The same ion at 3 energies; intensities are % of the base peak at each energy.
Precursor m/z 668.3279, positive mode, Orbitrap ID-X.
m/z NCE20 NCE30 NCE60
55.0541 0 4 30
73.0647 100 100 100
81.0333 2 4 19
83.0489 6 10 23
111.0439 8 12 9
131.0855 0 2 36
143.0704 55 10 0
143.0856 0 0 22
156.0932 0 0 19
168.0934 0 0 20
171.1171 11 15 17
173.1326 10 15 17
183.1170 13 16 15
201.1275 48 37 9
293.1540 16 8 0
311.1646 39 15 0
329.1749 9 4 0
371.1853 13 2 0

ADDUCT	[M+NH4]+
FRAGMENTS	371.1853 C22H27O5+; 143.0856 C11H11+; 143.0704 C7H11O3+; 131.0855 C10H11+; 111.0439 C6H7O2+; 83.0489 C5H7O+; 81.0333 C5H5O+; 73.0647 C4H9O+
FORMULA	C33H46O13
SMILES	CCC(C)(OC(C)=O)C(=O)OC1C(OC(C)=O)CC2C(C)(C3CC4C=COC4O3)C(C)CC(OC(C)=O)C2(COC(C)=O)C12CO2
NAME	Clerodendrin b acetate
